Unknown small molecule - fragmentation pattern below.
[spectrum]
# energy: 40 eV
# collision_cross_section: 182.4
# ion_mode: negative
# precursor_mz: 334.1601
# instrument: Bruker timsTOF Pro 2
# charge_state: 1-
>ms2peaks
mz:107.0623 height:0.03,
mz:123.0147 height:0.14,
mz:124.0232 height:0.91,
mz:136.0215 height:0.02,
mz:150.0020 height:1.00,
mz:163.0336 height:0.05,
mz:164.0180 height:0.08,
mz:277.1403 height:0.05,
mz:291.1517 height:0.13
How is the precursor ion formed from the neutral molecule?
[M-H]-
Molecule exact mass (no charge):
335.1667
Which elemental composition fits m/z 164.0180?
C8H6NOS-
Which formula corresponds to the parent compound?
C17H25N3O2S
Structure, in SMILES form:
CN(CC(=O)Nc1ccccc1SCC(N)=O)C1CCCCC1
